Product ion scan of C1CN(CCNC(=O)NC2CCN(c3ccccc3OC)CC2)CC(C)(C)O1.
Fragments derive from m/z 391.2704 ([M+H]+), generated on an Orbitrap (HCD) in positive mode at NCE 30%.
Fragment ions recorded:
# intense, over 30%
185.1284 [C9H17N2O2+]; 233.1285 [C13H17N2O2+]
# moderate, 5 to 30%
159.1491 [C8H19N2O+]; 190.1226 [C12H16NO+]; 207.1492 [C12H19N2O+]
# faint, up to 5%
276.1708 [C15H22N3O2+]
